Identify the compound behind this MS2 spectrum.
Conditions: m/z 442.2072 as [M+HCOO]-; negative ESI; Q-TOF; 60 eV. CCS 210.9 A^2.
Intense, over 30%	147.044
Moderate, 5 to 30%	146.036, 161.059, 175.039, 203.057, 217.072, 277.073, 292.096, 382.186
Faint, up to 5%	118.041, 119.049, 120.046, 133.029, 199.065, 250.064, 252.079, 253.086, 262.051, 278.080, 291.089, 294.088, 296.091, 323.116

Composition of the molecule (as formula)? C21H27N5O3. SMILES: COc1cccc(CN(CCN(C)C)C(=O)c2cnc3c(cnn3C)c2OC)c1.
